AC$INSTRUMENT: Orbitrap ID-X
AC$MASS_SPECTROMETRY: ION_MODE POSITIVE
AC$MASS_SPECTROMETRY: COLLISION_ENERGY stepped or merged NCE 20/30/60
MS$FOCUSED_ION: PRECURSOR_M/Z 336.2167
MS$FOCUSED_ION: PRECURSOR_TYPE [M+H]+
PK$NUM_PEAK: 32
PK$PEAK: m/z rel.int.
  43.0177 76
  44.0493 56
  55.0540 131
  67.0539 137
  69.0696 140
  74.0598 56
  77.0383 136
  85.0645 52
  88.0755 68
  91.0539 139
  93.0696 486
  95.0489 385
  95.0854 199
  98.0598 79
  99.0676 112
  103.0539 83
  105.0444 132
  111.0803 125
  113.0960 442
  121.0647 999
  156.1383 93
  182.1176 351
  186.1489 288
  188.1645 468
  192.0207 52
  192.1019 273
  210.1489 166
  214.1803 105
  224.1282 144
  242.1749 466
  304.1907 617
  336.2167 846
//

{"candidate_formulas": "C17H31F2NOS (-0.1 ppm), C19H29NO4 (-0.7 ppm), C20H25N5 (-4.7 ppm); 10 CHNOPSFCl formulas within 5 ppm", "formula": "C19H29NO4", "fragments": "304.1907 C18H26NO3+, 121.0647 C8H9O+, 93.0696 C7H9+", "smiles": "COCCN(CC1(C)CCOCC1)C(=O)C(C)Oc1ccccc1"}
